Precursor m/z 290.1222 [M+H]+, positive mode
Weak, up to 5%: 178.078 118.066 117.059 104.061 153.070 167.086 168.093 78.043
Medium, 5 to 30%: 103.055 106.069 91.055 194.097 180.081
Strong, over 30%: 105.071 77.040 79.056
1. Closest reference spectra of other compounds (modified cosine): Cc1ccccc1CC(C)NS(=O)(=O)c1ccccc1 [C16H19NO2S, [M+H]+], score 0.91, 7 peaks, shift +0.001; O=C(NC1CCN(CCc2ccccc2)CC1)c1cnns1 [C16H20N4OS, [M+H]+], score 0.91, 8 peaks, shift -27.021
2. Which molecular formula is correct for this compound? C16H19NO2S
3. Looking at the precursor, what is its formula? C16H20NO2S+
4. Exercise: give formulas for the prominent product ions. 105.071 C8H9+; 79.056 C6H7+; 77.040 C6H5+
5. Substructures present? sulfone, aniline nitrogen, benzene ring
6. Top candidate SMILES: Cc1cccc(CNc2ccccc2CS(C)(=O)=O)c1
7. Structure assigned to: 2-(methanesulfonylmethyl)-N-[(3-methylphenyl)methyl]aniline
8. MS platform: Bruker timsTOF Pro 2
9. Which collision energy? 60 eV
